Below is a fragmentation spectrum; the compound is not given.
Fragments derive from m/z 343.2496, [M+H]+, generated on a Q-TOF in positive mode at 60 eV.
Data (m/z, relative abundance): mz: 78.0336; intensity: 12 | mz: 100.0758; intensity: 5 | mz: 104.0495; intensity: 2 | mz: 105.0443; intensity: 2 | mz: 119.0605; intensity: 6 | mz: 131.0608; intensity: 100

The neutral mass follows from [M+H]+ as 343.2496 - 1.0073 = 342.2423 Da.
Candidates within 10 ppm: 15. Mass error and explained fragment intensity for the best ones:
C20H30N4O +1.1 ppm, 100%
C17H31FN4O2 -2.3 ppm, 14%
C13H27FN10 +5.6 ppm, 22%
The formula C20H30N4O best accounts for the observed fragments, at +1.1 ppm and RDBE 8.
Assigned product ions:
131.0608 C8H7N2+, loss of C12H24N2O
119.0605 C7H7N2+, loss of C13H24N2O
100.0758 C5H10NO+, loss of C15H21N3; methylene-morpholinium
Spectrum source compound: c1ccn2c(CNCC3(CN4CCOCC4)CCCCC3)cnc2c1, C20H30N4O.
